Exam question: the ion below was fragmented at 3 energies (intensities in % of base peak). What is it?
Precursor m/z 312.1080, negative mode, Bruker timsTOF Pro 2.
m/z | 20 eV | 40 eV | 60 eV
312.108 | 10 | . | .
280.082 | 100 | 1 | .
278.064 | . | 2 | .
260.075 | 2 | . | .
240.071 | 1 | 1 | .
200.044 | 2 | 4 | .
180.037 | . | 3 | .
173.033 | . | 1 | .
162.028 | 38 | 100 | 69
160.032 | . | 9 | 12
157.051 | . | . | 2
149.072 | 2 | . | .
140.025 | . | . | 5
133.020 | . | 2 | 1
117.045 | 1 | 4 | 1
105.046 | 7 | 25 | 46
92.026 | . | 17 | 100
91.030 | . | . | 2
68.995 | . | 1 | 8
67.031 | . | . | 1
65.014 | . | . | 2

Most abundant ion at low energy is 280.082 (C12H9F3N5-); at high energy it is 92.026 (C4H2N3-).
PRECURSOR_TYPE: [M-H]-
Which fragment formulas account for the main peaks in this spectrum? 280.082 C12H9F3N5-, 162.028 C5H3F3N3-, 105.046 C6H5N2-, 92.026 C4H2N3-
Give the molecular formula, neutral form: C13H14F3N5O
Translate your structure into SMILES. COC1CC(c2ncc[nH]2)N(c2nccc(C(F)(F)F)n2)C1
